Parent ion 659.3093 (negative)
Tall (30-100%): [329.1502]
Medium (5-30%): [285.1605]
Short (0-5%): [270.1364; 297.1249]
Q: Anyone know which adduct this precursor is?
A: [2M-H]-
Q: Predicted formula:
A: C18H22N2O4
Q: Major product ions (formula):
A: 329.1502 C18H21N2O4-; 285.1605 C17H21N2O2-
Q: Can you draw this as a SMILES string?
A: c1(OC)cc2c(N3CCCC(CC(=O)O)C3)ccnc2cc1OC
Q: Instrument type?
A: Bruker timsTOF Pro 2
Q: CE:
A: 40 eV
Q: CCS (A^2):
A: 241.9
